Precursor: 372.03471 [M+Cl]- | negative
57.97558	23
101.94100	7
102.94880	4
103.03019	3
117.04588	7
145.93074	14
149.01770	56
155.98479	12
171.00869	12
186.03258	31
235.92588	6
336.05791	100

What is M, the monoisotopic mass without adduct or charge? 337.0652. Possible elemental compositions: C15H16ClN3O2S (+0.4 ppm), C11H6F3N9O (+1.7 ppm), C11H14F3N5S2 (+3.1 ppm); 49 CHNOPSFCl formulas within 5 ppm. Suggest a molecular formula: C15H16ClN3O2S. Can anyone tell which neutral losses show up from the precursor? ClH (hydrogen chloride) to 336.05791. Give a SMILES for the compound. COc1cc(NC(=S)NCc2cccnc2)c(OC)cc1Cl. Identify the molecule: 1-(4-chloro-2,5-dimethoxyphenyl)-3-(pyridin-3-ylmethyl)thiourea. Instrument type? Orbitrap ID-X, MSn scans merged into one pseudo-MS2. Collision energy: NCE 15/20/40/60 merged.
